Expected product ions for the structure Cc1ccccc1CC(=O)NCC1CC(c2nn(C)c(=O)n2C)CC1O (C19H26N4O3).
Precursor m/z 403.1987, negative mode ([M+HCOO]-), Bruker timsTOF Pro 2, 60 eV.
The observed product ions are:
BEGIN PEAKS
105.070  100 (C8H9-)
108.057  11 (C5H6N3-)
125.059  12
131.049  15 (C9H7O-)
136.050  7 (C6H6N3O-)
140.084  15 (C6H10N3O-)
190.099  16 (C10H12N3O-)
END PEAKS
